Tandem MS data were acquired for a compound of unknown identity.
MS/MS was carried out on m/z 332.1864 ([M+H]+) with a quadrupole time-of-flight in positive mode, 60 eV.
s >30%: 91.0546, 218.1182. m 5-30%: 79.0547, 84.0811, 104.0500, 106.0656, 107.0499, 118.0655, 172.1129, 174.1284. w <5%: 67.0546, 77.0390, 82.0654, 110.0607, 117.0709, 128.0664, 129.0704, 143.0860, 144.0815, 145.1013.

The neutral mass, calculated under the [M+H]+ assumption, is 332.1864 - 1.0073 = 331.1791 Da.
Formula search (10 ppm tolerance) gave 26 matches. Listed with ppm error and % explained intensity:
C12H25N7O2S +0.2 ppm, 95%
C19H25NO4 +2.3 ppm, 99%
C17H22FN5O -5.2 ppm, 99%
Tied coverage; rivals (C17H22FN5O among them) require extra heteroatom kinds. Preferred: C19H25NO4, +2.3 ppm, RDBE 8.
Taking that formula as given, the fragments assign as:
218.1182 C13H16NO2+, loss of C6H10O2
174.1284 C12H16N+, loss of C7H10O4
172.1129 C12H14N+, loss of C7H12O4
118.0655 C8H8N+, loss of C11H18O4
107.0499 C7H7O+, loss of C12H19NO3
106.0656 C7H8N+, loss of C12H18O4
91.0546 C7H7+, loss of C12H19NO4; benzyl/tropylium
84.0811 C5H10N+, loss of C14H16O4; tetrahydropyridinium (piperidine type)
79.0547 C6H7+, loss of C13H19NO4
Fragments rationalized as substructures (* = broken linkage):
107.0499 *OC(*)c1ccccc1
91.0546 *C(*)c1ccccc1
84.0811 *C1CCCN(*)C1
79.0547 *c1ccccc1
Here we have 1-[2-(cyclopentyloxy)-2-phenylacetyl]piperidine-3-carboxylic acid, C19H25NO4, whose SMILES is C1CCC(C(=O)O)CN1C(=O)C(OC1CCCC1)c1ccccc1.
